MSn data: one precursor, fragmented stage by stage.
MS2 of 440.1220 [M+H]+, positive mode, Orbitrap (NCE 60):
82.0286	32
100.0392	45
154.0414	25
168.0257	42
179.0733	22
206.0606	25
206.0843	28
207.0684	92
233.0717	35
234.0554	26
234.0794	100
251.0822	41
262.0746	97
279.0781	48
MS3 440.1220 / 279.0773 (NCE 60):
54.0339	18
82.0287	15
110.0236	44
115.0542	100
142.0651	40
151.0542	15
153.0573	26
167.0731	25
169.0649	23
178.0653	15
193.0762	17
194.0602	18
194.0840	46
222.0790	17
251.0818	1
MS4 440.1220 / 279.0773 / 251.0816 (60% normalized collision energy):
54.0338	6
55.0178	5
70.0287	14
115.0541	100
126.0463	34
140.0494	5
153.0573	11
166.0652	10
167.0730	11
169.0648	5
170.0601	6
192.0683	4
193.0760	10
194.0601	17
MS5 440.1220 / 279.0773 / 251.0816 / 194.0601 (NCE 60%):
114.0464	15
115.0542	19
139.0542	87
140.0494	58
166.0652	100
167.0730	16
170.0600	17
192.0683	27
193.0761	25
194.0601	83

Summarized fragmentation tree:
C23H17F3N3O3+, minus C7H6F3N gives C16H11N2O3+, minus CO gives C15H11N2O2+, minus C2H3NO gives C13H8NO+
Q: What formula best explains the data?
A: C23H16F3N3O3
Q: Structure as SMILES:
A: O=C(Nc1cccc(C(F)(F)F)c1)c1cccc2cc(Oc3cc(CO)ncn3)ccc12
